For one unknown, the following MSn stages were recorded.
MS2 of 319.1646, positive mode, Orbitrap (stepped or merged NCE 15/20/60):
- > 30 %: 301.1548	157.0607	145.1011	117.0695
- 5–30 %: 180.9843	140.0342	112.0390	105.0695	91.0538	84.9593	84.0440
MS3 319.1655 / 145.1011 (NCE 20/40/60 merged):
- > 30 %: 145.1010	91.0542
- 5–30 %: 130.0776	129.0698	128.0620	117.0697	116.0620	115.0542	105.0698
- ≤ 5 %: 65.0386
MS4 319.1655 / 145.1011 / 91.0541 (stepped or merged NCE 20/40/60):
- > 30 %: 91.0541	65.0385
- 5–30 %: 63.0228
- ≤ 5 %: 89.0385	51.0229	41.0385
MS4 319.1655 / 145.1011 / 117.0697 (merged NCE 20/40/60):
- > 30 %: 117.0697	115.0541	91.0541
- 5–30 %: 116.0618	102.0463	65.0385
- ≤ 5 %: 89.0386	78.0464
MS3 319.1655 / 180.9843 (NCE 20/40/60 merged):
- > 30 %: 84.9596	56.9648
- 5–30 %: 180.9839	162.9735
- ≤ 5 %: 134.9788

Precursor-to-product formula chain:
C17H23N2O4+, minus C6H10N2O4 gives C11H13+, minus C4H6 gives C7H7+
C17H23N2O4+, minus C6H10N2O4 gives C11H13+, minus C2H4 gives C9H9+
Adduct: [M+H]+
Formula: C17H22N2O4
Smiles: c1ccccc1CCC(C)(O)CNC(=O)CN1C(=O)CCC1=O
